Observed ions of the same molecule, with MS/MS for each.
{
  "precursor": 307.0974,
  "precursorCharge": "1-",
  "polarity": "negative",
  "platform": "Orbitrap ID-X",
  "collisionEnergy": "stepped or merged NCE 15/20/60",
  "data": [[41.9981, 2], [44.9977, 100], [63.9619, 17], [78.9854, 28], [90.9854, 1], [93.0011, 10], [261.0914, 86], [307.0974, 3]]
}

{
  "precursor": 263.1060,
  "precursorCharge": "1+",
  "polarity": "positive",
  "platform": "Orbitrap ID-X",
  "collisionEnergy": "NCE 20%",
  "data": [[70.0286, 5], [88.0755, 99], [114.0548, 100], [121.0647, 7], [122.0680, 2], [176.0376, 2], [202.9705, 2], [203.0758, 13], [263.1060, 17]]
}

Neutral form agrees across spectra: 262.0992 from 307.0974 as [M+HCOO]-, 262.0987 from 263.1060 as [M+H]+.
1. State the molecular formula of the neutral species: C10H18N2O4S
2. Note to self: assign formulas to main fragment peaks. from the [M+HCOO]- precursor, 261.0914 C10H17N2O4S-; 93.0011 C2H5O2S-; 78.9854 CH3O2S-; 63.9619 O2S-
3. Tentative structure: C1CN(C(=O)NC2CCCS(=O)(=O)C2)CCO1
